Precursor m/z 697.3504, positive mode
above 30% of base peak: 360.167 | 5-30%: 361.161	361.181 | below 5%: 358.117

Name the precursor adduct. [2M+Na]+. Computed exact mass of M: 337.1790. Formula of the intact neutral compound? C20H23N3O2. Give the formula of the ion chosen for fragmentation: C40H46N6NaO4+. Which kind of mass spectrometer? Bruker timsTOF Pro 2. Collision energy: 40 eV. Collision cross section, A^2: 256.8.
